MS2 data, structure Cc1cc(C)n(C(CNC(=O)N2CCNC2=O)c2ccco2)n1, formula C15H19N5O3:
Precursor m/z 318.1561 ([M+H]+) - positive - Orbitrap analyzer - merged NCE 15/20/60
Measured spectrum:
mz:318.156; relInt:0.06 / mz:222.087; relInt:1.00 / mz:194.092; relInt:0.03 / mz:136.039; relInt:0.17 / mz:131.045; relInt:0.04 / mz:110.060; relInt:0.12 / mz:108.044; relInt:0.15 / mz:97.076; relInt:0.03 / mz:87.055; relInt:0.26 / mz:82.065; relInt:0.06 / mz:80.049; relInt:0.04 / mz:70.028; relInt:0.13 / mz:67.054; relInt:0.04
